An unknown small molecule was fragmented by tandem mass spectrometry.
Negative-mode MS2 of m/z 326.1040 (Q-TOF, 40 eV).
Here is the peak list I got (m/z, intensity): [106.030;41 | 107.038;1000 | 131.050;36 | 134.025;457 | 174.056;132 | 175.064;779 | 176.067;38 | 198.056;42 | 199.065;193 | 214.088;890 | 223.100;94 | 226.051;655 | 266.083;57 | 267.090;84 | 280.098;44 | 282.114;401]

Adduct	[M-H]-
Neutral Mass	327.1107
Precursor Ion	C18H16NO5-
Fragments	226.051 C13H8NO3-; 214.088 C13H12NO2-; 175.064 C10H9NO2-; 134.025 C7H4NO2-; 107.038 C6H5NO-
Formula	C18H17NO5
Rdbe	11
Groups	carboxylic acid; amide; methoxy; benzene ring
Smiles	COc1cccc(Oc2ccc(NC(=O)C3(C(=O)O)CC3)cc2)c1
